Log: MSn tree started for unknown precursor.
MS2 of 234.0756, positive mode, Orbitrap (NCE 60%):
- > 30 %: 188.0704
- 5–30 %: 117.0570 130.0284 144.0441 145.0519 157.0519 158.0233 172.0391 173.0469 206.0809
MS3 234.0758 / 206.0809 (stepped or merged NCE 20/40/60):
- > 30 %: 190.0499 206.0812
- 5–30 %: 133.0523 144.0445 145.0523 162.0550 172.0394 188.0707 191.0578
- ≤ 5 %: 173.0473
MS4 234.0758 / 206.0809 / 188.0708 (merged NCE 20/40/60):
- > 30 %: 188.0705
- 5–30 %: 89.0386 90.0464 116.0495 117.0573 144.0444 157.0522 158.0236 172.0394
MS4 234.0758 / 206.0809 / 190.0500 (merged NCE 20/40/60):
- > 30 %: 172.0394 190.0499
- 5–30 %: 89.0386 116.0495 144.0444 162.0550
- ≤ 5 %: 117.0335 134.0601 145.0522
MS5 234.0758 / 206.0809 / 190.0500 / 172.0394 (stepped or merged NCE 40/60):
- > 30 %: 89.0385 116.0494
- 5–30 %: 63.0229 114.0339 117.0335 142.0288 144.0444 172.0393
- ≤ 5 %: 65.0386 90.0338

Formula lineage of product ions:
C12H12NO4+, minus CO gives C11H12NO3+, minus H2O gives C11H10NO2+
C12H12NO4+, minus CO gives C11H12NO3+, minus CH4 gives C10H8NO3+, minus H2O gives C10H6NO2+
Adduct: [M+H]+. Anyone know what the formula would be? C12H11NO4. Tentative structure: COc1cc2ccc(C(=O)O)nc2cc1OC. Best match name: 6,7-Dimethoxyquinoline-2-carboxylic acid.
